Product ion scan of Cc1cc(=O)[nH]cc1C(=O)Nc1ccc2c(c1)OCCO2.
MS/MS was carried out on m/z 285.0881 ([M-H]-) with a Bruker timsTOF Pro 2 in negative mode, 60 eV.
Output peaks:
93.0246	35
94.0304	470	C5H4NO-
95.0136	97
108.0463	999	C6H6NO-
122.0252	475	C6H4NO2-
